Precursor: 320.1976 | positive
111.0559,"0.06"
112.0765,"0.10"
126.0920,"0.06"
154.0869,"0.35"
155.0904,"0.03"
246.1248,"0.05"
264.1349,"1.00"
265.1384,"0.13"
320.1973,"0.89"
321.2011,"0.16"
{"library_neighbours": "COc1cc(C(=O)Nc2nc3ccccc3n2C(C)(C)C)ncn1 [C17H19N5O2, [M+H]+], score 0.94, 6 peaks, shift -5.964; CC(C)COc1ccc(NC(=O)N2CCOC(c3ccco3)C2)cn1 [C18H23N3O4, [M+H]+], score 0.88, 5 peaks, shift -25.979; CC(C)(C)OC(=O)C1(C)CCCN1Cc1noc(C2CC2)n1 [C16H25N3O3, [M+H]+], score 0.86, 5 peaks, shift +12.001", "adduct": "[M+H]+", "formula": "C17H25N3O3", "fragments": "264.1349 C13H18N3O3+, 246.1248 C13H16N3O2+, 154.0869 C8H12NO2+, 126.0920 C7H12NO+, 112.0765 C6H10NO+, 111.0559 C5H7N2O+", "smiles": "CC(=O)N1CCCC(C(=O)Nc2ccc(OCC(C)C)nc2)C1", "instrument": "Bruker timsTOF Pro 2", "collision_energy": "20 eV", "ccs": "182.1"}
